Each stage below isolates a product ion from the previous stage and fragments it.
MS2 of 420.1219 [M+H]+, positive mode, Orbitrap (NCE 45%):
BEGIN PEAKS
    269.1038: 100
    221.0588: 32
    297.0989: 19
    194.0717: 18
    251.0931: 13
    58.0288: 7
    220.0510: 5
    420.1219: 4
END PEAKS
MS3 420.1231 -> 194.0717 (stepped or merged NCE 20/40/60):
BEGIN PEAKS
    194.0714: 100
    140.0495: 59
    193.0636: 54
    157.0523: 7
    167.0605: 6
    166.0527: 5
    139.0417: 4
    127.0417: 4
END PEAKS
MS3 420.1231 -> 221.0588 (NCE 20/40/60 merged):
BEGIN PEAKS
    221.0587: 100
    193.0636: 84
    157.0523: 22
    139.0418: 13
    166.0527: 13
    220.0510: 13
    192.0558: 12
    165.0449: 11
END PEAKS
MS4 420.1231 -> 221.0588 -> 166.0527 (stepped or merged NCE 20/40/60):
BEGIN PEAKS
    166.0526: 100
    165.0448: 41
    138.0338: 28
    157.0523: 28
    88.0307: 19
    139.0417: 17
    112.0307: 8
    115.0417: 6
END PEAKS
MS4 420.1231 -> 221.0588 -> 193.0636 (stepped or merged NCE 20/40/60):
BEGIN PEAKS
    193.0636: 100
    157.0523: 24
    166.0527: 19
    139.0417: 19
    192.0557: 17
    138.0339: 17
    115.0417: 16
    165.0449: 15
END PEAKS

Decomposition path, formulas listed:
C22H19ClN5O2+ -(C10H11ClN2O2)-> C12H8N3+
What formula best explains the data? C22H18ClN5O2
Annotated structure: CNC(=O)c1ccc(-c2cnc3cnc(C(=O)N(C)c4ccc(Cl)cc4)cn23)cc1
